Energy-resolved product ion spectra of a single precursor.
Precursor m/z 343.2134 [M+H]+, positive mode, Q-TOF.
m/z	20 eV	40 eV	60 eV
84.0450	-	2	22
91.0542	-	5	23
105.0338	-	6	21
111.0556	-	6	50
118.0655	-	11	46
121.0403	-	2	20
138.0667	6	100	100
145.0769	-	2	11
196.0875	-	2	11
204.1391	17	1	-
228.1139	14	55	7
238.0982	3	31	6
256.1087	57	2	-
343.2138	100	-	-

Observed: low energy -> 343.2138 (C19H27N4O2+) base peak; high energy -> 138.0667 (C6H8N3O+) base peak.
1. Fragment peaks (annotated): 256.1087 C14H14N3O2+, 238.0982 C14H12N3O+, 228.1139 C13H14N3O+, 204.1391 C13H18NO+, 196.0875 C12H10N3+, 145.0769 C9H9N2+, 138.0667 C6H8N3O+, 121.0403 C6H5N2O+
2. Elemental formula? C19H26N4O2
3. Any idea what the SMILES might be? CCN(Cc1ccc(C(=O)NCc2nc(C)cc(=O)[nH]2)cc1)C(C)C
